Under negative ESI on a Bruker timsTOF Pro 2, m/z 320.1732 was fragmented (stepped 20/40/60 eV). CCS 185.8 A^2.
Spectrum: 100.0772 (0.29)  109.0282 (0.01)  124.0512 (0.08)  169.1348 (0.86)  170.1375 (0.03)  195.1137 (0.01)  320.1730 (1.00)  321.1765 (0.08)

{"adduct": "[M-H]-", "candidate_formulas": "C15H23N5O3 (+1.2 ppm), C13H25F2N5S (+1.9 ppm), C9H24N9O2P (+4.4 ppm), C15H26ClF2N3 (+6.7 ppm), C13H22F3N5O (+8.8 ppm); 16 CHNOPSFCl formulas within 10 ppm", "formula": "C15H23N5O3", "smiles": "COc1nccc(NC(=O)N2CCN(C(=O)C(C)(C)C)CC2)n1"}
